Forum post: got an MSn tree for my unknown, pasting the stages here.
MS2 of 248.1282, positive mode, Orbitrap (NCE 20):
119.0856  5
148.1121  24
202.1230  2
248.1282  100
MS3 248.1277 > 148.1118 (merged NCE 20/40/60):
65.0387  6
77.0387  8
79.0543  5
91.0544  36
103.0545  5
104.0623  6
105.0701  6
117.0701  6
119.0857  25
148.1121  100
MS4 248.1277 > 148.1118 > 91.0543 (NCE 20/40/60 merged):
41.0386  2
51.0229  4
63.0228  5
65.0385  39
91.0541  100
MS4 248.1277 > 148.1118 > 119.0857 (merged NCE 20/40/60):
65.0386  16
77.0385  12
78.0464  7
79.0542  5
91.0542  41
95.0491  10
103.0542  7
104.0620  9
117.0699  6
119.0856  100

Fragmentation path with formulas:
C14H18NO3+ -(C4H4O3)-> C10H14N+ -(C3H7N)-> C7H7+
C14H18NO3+ -(C4H4O3)-> C10H14N+ -(CH3N)-> C9H11+
ADDUCT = [M+H]+
FORMULA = C14H17NO3
SMILES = Cc1cc(C)c(N2CC(C(=O)O)CC2=O)c(C)c1
